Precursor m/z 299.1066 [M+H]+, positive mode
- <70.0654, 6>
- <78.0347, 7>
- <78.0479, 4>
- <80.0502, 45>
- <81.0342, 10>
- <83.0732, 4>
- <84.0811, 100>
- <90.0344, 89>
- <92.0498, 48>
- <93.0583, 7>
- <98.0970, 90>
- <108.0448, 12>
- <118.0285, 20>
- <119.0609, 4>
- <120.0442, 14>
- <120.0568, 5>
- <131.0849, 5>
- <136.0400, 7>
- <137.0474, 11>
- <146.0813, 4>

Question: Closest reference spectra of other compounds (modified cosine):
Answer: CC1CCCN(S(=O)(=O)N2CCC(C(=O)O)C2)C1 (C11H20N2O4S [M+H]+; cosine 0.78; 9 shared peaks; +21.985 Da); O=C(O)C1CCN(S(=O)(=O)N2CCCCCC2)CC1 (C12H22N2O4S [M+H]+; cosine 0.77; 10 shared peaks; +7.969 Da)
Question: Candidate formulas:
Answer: C13H18N2O4S (+2.0 ppm), C9H18N2O9 (-6.4 ppm), C14H19FN2S2 (+6.6 ppm); 43 CHNOPSFCl formulas within 10 ppm
Question: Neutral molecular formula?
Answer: C13H18N2O4S
Question: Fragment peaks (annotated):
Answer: 98.0970 C6H12N+, 92.0498 C6H6N+, 90.0344 C6H4N+, 84.0811 C5H10N+, 80.0502 C5H6N+
Question: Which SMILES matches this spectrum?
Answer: CC1CCCN(S(=O)(=O)Nc2cccc(C(=O)O)c2)C1
Question: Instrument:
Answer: Bruker timsTOF Pro 2
Question: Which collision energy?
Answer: 60 eV
Question: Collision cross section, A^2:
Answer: 163.2
